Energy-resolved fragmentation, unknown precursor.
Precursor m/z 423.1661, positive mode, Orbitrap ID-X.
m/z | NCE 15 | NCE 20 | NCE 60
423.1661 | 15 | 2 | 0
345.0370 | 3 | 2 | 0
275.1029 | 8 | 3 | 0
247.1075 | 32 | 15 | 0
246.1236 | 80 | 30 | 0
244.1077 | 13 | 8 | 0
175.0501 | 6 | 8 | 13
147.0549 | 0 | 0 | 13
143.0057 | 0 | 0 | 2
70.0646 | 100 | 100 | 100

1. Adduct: [M+H]+
2. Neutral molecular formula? C22H22N4O5
3. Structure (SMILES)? COc1ccc(-c2noc(C3CCCN3C(=O)Nc3ccc4c(c3)OCCO4)n2)cc1
